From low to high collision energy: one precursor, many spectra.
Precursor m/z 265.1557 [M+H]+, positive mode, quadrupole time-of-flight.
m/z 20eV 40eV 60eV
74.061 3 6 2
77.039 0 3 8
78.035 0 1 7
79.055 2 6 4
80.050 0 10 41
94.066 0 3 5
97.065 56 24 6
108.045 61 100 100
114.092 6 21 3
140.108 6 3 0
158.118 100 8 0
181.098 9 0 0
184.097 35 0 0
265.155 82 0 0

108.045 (C6H6NO+) becomes the base peak at high energy, while 158.118 (C8H16NO2+) holds that role at low energy.
1. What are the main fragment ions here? 184.097 C9H14NO3+; 158.118 C8H16NO2+; 114.092 C6H12NO+; 108.045 C6H6NO+; 97.065 C6H9O+; 80.050 C5H6N+
2. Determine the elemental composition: C14H20N2O3
3. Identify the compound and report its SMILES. Cc1cc[nH]c1C(=O)N1CCOC2(CCCOC2)C1
